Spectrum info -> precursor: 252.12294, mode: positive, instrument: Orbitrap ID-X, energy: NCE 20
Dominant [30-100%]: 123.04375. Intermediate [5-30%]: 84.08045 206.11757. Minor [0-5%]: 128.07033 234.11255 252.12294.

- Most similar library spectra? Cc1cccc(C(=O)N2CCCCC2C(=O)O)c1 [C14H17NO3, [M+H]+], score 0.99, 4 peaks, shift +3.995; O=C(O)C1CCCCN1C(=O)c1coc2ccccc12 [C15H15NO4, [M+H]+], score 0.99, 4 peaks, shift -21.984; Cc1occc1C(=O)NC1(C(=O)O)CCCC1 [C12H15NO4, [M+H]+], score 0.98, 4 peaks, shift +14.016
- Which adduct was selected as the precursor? [M+H]+
- Theoretical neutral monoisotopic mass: 251.1158
- Which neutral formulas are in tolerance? C13H17NO4 (-0.4 ppm), C7H18N5O3P (+3.7 ppm), C10H18FNO5 (-4.9 ppm); 5 CHNOPSFCl formulas within 5 ppm
- Anyone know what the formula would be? C13H17NO4
- Can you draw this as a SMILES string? N1(C(=O)c2oc(C)cc2C)CCCCC1C(=O)O
